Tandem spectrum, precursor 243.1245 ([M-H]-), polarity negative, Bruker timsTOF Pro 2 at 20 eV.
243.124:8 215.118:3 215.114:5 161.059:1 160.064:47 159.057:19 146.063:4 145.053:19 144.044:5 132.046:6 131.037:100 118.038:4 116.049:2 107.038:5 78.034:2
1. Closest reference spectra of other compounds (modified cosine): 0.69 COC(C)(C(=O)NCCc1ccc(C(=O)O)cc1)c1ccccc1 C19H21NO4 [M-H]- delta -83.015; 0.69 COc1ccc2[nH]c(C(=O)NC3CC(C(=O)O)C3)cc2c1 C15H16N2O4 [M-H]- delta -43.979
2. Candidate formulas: C13H16N4O (-2.6 ppm), C8H16F4N4 (+2.7 ppm), C12H20O5 (+2.9 ppm), C11H21N2O2P (-9.4 ppm); 8 CHNOPSFCl formulas within 10 ppm
3. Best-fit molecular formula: C13H16N4O
4. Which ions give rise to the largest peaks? 159.057 C9H7N2O-, 107.038 C4H3N4-
5. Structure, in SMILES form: Oc1ccc(-n2cc(CNCC3CC3)nn2)cc1
